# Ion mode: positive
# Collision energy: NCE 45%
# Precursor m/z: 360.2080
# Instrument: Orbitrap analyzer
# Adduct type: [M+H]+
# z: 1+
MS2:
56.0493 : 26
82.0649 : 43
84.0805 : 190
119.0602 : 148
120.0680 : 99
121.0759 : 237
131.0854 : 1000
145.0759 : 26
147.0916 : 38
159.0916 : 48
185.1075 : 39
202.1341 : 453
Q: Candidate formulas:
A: C20H26FN3O2 (-0.5 ppm), C12H30FN5O4S (+1.3 ppm), C11H29N5O8 (-2.5 ppm), C23H25N3O (+2.7 ppm), C17H27F2N3O3 (-3.7 ppm); 18 CHNOPSFCl formulas within 5 ppm
Q: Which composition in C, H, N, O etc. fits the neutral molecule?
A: C23H25N3O
Q: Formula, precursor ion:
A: C23H26N3O+
Q: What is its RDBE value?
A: 13
Q: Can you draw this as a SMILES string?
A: O=C(C1CCCc2ccccc21)N1CCC(c2c[nH]c3ncccc23)CC1
